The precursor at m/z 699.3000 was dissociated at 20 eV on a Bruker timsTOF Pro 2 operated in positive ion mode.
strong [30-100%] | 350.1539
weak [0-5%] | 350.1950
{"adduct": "[2M+H]+", "formula": "C17H23N3O3S", "rdbe": "8", "groups": "amide; sulfone; tertiary amine; benzene ring; indole; piperidine", "smiles": "CS(=O)(=O)CCN1CCC(NC(=O)c2cc3ccccc3[nH]2)CC1"}
